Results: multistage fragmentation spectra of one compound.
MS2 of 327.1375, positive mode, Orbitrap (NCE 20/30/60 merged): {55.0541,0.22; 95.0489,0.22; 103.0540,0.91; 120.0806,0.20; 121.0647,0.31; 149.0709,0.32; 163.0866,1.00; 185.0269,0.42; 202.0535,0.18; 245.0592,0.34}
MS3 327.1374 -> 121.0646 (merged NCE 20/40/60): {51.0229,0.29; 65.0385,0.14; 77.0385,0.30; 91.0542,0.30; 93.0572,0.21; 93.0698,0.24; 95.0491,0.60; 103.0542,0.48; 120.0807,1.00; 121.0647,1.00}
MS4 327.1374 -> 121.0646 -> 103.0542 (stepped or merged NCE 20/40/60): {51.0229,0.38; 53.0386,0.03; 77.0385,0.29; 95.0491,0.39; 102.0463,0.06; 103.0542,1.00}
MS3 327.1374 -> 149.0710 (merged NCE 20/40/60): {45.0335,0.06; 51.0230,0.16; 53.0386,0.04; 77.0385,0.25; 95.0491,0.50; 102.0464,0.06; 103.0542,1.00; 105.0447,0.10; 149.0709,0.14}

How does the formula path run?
C15H23N2O4S+ -(C7H14N2O3S)-> C8H9O+ -(H2O)-> C8H7+
{"adduct": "[M+H]+", "formula": "C15H22N2O4S", "class": "Benzene and substituted derivatives / Benzenesulfonamides", "smiles": "CC(O)c1ccc(S(=O)(=O)NC(=O)NC2CCCCC2)cc1", "name": "Hydroxyhexamide"}
